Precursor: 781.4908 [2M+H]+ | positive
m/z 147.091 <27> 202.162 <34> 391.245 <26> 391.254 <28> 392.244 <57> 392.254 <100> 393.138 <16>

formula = C24H30N4O
fragments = 147.091 C9H11N2+
groups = urea; benzene ring; piperidine; pyrimidine
smiles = Cc1ncc2c(n1)CCCC2NC(=O)N1CCC2(CCc3ccccc3C2)CC1
instrument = Bruker timsTOF Pro 2
collision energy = 20/40/60 eV combined
ccs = 273.7
